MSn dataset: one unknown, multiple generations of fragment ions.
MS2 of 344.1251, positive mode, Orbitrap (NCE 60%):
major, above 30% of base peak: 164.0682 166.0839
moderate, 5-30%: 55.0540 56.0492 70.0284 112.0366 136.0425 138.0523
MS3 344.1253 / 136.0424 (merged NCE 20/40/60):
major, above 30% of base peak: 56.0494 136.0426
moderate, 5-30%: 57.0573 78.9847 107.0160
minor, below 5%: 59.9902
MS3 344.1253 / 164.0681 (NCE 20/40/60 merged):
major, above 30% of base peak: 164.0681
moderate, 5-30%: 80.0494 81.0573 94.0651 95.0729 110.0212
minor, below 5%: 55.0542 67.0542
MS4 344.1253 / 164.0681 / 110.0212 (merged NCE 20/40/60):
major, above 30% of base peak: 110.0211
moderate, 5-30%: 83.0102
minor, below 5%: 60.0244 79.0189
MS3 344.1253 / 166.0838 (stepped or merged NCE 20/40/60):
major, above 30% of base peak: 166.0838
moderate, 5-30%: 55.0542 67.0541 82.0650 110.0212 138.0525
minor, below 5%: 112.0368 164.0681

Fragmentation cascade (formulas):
C12H21F3N3O3S+, minus C8H11F3N2O gives C4H10NO2S+
C12H21F3N3O3S+, minus C5H12N2O3S gives C7H9F3N+, minus C4H6 gives C3H3F3N+
C12H21F3N3O3S+, minus C5H10N2O3S gives C7H11F3N+
adduct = [M+H]+
formula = C12H20F3N3O3S
smiles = O=C(NCC1CCN(CC(F)(F)F)C1)N1CCS(=O)(=O)CC1
